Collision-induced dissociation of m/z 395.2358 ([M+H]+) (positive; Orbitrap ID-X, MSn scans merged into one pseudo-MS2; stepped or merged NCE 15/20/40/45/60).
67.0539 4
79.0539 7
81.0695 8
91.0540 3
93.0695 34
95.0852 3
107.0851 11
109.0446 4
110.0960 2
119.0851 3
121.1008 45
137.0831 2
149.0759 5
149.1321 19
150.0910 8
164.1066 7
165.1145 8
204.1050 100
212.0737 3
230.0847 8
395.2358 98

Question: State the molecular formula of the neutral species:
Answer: C21H34N2O3S
Question: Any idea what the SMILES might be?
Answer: O=C(NCC12CC3CC(CC(C3)C1)C2)N1CCC2(CC1)CCS(=O)(=O)CC2
